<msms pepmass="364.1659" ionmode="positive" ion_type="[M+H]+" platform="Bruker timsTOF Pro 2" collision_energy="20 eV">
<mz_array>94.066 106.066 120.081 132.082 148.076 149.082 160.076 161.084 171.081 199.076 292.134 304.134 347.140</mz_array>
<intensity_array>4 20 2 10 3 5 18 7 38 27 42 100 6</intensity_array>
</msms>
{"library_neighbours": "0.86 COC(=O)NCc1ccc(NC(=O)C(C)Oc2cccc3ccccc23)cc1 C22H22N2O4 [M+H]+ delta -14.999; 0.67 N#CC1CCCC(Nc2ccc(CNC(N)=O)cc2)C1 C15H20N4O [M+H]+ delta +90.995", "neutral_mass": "363.1583", "candidate_formulas": "C21H21N3O3 (+0.9 ppm), C20H26ClNO3 (-4.1 ppm), C21H21F4N (-6.6 ppm); 70 CHNOPSFCl formulas within 10 ppm", "formula": "C21H21N3O3", "smiles": "c1(OC(C)C(=O)Nc2ccc(CNC(N)=O)cc2)cccc2ccccc12"}
